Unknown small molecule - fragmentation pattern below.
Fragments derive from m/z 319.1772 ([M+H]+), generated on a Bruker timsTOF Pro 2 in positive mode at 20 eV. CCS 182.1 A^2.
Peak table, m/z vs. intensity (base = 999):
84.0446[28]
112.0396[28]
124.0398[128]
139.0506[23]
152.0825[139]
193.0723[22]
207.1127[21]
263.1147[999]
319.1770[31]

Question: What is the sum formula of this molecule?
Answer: C16H22N4O3
Question: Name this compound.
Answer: 1-tert-butyl-4-[3-(2-propyl-1,3-oxazol-4-yl)-1,2,4-oxadiazol-5-yl]pyrrolidin-2-one
Question: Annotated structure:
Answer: CCCc1nc(-c2noc(C3CC(=O)N(C(C)(C)C)C3)n2)co1
